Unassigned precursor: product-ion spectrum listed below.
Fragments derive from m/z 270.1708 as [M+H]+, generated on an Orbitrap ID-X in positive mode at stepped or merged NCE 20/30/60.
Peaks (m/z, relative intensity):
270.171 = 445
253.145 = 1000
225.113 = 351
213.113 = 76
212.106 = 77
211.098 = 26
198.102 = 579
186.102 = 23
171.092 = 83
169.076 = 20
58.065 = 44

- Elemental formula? C15H19N5
- Predicted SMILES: c1nc2c(NCCCN)nc3ccc(C)cc3n2c1C
